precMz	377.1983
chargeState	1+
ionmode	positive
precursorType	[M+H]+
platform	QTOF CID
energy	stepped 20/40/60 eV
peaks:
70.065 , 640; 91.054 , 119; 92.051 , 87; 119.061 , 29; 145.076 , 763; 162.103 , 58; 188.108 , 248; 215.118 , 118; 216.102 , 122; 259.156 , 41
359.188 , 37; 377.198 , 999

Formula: C22H24N4O2
Resolved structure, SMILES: CC(NC(=O)C1CCCN1C(=O)Cc1ccccc1)c1nc2ccccc2[nH]1
